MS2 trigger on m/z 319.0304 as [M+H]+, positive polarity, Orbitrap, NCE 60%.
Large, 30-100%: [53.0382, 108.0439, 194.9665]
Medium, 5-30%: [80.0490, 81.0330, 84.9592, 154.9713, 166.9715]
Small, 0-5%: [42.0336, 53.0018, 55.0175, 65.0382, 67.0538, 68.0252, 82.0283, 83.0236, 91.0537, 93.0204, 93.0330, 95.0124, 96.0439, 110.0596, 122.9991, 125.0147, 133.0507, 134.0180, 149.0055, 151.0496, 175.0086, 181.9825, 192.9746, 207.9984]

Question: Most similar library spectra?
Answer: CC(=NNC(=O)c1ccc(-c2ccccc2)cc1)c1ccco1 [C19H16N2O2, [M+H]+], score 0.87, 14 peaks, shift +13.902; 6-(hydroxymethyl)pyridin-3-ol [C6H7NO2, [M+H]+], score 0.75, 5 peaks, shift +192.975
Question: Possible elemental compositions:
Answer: C15H11ClN2O2S (+0.5 ppm), C13H13ClFO4P (+2.3 ppm), C10H11ClF4N2OS (+4.6 ppm), C7H9F3N4O5S (-4.6 ppm); 47 CHNOPSFCl formulas within 5 ppm
Question: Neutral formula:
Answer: C15H11ClN2O2S
Question: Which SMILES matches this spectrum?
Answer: c1(C(=O)NN=C(C)c2ccco2)sc2ccccc2c1Cl
Question: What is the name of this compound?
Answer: 3-chloro-N'-[1-(2-furyl)ethylidene]-1-benzothiophene-2-carbohydrazide
